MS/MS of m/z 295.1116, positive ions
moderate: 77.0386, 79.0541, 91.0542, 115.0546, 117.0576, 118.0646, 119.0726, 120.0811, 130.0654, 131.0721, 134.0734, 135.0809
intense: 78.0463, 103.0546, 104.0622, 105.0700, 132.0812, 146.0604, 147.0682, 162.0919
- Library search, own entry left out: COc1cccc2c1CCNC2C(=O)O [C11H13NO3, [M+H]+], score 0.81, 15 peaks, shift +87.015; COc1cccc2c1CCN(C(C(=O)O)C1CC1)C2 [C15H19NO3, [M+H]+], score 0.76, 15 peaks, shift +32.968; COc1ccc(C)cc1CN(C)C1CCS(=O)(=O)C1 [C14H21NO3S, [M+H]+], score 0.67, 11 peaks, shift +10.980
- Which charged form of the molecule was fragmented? [M+H]+
- Candidate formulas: C8H17F3N2O6 (+1.5 ppm), C14H18N2O3S (+1.7 ppm), C9H19ClN6OS (+4.6 ppm), C8H19N6O2PS (+5.2 ppm); 38 CHNOPSFCl formulas within 10 ppm
- Neutral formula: C14H18N2O3S
- Molecular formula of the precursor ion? C14H19N2O3S+
- Which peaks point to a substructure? 91.0542 = benzyl/tropylium; 77.0386 = phenyl
- Calculate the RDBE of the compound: 7
- Inferred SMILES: c1cc2c(c(OC)c1)CCN(S(=O)(=O)CCCC#N)C2
- Which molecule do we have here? 4-[(5-methoxy-1,2,3,4-tetrahydroisoquinolin-2-yl)sulfonyl]butanenitrile
- Which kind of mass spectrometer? Bruker timsTOF Pro 2
- Collision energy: 60 eV
- Collision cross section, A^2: 163.1
